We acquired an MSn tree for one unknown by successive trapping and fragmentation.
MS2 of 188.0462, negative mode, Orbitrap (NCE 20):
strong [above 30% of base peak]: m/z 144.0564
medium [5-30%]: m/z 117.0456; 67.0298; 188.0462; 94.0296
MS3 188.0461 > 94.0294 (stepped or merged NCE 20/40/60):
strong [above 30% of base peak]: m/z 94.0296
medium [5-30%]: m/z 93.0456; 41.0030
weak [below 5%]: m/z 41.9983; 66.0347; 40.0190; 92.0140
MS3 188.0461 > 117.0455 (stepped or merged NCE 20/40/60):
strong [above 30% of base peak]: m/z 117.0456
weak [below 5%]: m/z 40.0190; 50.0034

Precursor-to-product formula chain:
C9H6N3O2- -(C4H2N2O)-> C5H4NO-
Identify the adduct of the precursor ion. [M-H]-. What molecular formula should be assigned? C9H7N3O2. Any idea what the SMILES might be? O=C(O)c1ccc(-n2cccn2)nc1.
